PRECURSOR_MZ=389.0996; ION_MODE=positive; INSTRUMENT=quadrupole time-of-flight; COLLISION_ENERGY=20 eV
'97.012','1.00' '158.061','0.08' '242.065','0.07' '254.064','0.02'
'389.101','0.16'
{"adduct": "[M+H]+", "candidate_formulas": "C19H20N2O3S2 (+2.0 ppm), C20H8N10 (-2.6 ppm), C16H24ClF3OS2 (+3.6 ppm), C9H10F6N10O (-5.2 ppm), C12H22F5O4PS (+6.9 ppm); 184 CHNOPSFCl formulas within 10 ppm", "formula": "C19H20N2O3S2", "fragments": "158.061 C10H8NO+, 97.012 C5H5S+", "smiles": "O=S1(=O)CCC(N(Cc2ncc(-c3ccccc3)o2)Cc2cccs2)C1", "name": "3-{[(5-phenyl-1,3-oxazol-2-yl)methyl][(thiophen-2-yl)methyl]amino}-1lambda6-thiolane-1,1-dione"}
